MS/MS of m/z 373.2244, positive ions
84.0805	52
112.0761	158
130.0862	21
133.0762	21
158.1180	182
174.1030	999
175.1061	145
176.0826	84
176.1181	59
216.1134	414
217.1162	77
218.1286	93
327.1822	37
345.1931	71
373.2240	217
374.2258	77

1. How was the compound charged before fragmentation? [M+H]+
2. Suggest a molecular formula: C20H28N4O3
3. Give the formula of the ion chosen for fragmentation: C20H29N4O3+
4. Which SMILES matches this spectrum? CCOC(=O)C1CCN(C(=O)CCc2c(C)nc3cc(C)nn3c2C)CC1
5. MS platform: Bruker timsTOF Pro 2
6. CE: 40 eV
7. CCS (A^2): 186.1
